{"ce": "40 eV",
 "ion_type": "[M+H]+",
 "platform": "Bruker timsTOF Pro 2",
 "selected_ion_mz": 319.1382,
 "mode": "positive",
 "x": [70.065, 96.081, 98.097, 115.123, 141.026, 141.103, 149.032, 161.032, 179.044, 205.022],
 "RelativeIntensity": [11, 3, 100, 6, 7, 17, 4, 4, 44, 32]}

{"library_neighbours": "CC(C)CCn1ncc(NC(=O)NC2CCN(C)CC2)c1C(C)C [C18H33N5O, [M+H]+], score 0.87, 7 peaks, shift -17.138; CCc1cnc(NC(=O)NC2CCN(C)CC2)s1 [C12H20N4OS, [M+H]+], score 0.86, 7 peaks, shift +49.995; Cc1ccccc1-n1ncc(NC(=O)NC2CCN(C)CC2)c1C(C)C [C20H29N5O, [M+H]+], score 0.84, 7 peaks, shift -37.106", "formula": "C13H17F3N4O2", "fragments": "205.022 C7H4F3N2O2+; 179.044 C6H6F3N2O+; 161.032 C6H4F3N2+; 141.103 C7H13N2O+; 141.026 C6H3F2N2+; 115.123 C6H15N2+; 98.097 C6H12N+; 70.065 C4H8N+", "groups": "tertiary amine, urea, pyridine, piperidine, trifluoromethyl", "smiles": "CN1CCCC(NC(=O)Nc2cc(C(F)(F)F)c[nH]c2=O)C1"}
